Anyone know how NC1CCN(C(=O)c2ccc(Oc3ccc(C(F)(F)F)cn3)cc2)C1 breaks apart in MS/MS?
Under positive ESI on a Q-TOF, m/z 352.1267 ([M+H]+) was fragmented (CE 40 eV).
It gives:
238.0481, 47 C12H7F3NO+
266.0428, 100 C13H7F3NO2+
CCS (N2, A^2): 185.7
